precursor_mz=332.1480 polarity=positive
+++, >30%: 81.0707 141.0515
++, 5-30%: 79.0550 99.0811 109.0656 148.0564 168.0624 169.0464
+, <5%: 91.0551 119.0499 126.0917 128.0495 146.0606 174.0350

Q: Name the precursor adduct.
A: [M+H]+
Q: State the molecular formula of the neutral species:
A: C16H20F3NO3
Q: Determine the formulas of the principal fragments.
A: 169.0464 C9H7F2O+; 168.0624 C9H8F2N+; 141.0515 C8H7F2+; 99.0811 C6H11O+; 81.0707 C6H9+
Q: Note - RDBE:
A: 6
Q: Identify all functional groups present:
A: amide, alcohol, benzene ring, trifluoromethyl
Q: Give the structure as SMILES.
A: O=C(NC(CO)c1ccccc1C(F)(F)F)C1(O)CCCCC1
Q: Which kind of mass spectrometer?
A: Bruker timsTOF Pro 2
Q: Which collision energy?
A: 40 eV
Q: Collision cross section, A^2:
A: 173.6
